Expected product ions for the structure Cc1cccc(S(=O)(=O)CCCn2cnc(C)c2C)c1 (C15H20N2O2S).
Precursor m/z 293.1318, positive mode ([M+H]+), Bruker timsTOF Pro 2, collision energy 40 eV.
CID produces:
81.045|2
91.055|100
95.061|10
96.069|20
109.076|6
110.084|23
111.027|2
123.092|5
137.108|19
139.022|13
155.017|19
197.064|11
Collision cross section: 168.0
